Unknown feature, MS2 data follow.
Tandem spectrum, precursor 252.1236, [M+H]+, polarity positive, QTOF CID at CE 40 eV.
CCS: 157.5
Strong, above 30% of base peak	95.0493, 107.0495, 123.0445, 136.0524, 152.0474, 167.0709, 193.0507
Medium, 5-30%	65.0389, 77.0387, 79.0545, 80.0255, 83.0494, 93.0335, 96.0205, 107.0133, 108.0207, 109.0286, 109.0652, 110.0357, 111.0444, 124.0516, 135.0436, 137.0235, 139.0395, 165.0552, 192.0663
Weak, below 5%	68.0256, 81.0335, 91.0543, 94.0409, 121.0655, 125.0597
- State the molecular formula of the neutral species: C13H17NO4
- Predicted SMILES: O1CCOc2cc(C(=O)NC(C)C)cc(OC)c21
- Molecule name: 8-methoxy-N-(propan-2-yl)-2,3-dihydro-1,4-benzodioxine-6-carboxamide
